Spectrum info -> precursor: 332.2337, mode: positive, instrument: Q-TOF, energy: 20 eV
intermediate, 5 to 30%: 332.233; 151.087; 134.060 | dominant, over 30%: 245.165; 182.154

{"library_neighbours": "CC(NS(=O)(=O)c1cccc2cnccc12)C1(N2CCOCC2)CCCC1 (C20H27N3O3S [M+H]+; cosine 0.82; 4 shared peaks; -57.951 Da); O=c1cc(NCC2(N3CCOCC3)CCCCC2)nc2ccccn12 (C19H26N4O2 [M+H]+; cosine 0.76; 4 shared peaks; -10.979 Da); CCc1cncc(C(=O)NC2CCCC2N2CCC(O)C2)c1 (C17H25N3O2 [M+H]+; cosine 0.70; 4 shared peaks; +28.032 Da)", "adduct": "[M+H]+", "candidate_formulas": "C19H29N3O2 (+1.3 ppm), C9H27F2N9O2 (+2.6 ppm), C12H26FN9O (+6.0 ppm), C16H33N3O2S (-8.8 ppm); 13 CHNOPSFCl formulas within 10 ppm", "formula": "C19H29N3O2", "smiles": "NC(=O)c1cccc(CNCC2(N3CCOCC3)CCCCC2)c1"}
